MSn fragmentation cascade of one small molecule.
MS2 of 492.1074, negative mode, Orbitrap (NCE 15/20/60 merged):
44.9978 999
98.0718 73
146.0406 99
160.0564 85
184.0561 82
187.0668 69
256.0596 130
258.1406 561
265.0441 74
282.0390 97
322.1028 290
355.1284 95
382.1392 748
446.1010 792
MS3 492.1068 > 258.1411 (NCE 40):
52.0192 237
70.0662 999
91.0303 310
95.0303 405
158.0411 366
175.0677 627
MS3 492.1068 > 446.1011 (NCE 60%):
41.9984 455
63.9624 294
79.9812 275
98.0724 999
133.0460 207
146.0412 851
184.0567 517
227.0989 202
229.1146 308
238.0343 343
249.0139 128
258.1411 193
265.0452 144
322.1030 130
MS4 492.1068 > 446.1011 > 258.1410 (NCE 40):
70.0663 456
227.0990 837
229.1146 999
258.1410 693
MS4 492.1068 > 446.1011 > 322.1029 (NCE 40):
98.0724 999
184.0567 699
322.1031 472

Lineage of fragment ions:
C22H23FN3O5S2- -(C7H6O5S2)-> C15H17FN3-
C22H23FN3O5S2- -(CH2O2)-> C21H21FN3O3S2- -(C6H4O3S2)-> C15H17FN3-
C22H23FN3O5S2- -(CH2O2)-> C21H21FN3O3S2- -(C6H4OS)-> C15H17FN3O2S-
Question: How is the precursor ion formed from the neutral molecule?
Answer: [M+HCOO]-
Question: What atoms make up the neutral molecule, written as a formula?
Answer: C21H22FN3O3S2
Question: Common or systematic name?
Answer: 1-{4-[5-(4-FLUOROPHENYL)-4-METHYL-1,1-DIOXIDO-3-ISOTHIAZOLYL]-1,4-DIAZEPAN-1-YL}-2-(3-THIENYL)ETHANONE
Question: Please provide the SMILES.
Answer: CC1=C(c2ccc(F)cc2)S(=O)(=O)N=C1N1CCCN(C(=O)Cc2ccsc2)CC1
